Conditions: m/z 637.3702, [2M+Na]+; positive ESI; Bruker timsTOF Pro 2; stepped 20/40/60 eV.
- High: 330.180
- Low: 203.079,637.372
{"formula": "C16H25N3O3", "fragments": "330.180 C16H25N3NaO3+", "rdbe": "6", "smiles": "CCC(CC)(CNC(=O)c1ccn(C2CCCC2)n1)C(=O)O", "name": "2-{[(1-cyclopentyl-1H-pyrazol-3-yl)formamido]methyl}-2-ethylbutanoic acid"}
